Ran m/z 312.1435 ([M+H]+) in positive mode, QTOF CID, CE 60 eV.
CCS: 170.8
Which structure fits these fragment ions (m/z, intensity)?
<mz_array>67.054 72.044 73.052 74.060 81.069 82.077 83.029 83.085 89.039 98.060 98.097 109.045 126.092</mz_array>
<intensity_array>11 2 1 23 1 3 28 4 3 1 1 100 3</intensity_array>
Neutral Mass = 311.1355
Formula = C16H22FNO2S
Rdbe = 6
Groups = amide, benzene ring, aryl fluoride
Smiles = CC(C(=O)NC1CCCCC1)S(=O)Cc1cccc(F)c1
